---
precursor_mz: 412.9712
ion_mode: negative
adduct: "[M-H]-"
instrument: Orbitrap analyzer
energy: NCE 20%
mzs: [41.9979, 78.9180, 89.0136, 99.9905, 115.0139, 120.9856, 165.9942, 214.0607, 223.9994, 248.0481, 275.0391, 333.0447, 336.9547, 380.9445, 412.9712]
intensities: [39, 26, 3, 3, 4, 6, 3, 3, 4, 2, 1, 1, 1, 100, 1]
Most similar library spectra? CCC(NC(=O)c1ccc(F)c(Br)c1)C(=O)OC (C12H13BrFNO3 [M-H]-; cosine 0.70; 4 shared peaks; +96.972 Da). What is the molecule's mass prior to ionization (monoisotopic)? 413.9798. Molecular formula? C14H12BrFN4O3S. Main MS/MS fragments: 380.9445 C13H7BrFN4O2S-; 115.0139 C3H3N2O3-; 78.9180 Br-; 41.9979 CNO-. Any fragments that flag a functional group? 78.9180 = bromide, 41.9979 = cyanate. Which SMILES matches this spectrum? COC(=O)NNC(=O)c1nc(SCc2ccc(F)cc2)ncc1Br.
